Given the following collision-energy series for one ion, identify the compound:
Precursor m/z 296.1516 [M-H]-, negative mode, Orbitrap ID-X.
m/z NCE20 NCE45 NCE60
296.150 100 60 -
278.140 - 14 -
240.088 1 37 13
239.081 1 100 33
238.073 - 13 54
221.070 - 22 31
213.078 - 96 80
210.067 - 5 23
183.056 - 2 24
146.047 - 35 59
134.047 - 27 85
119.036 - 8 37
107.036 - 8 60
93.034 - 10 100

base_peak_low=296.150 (C16H18N5O-); base_peak_high=93.034 (C6H5O-)
{"fragments": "278.140 C16H16N5-, 240.088 C12H10N5O-, 239.081 C12H9N5O-, 238.073 C12H8N5O-, 221.070 C12H7N5-, 210.067 C12H8N3O-, 146.047 C6H4N5-, 134.047 C5H4N5-", "formula": "C16H19N5O", "smiles": "c1(Cc2ccccc2O)nn(C(C)(C)C)c2ncnc(N)c12", "name": "2OH-BNPP1"}
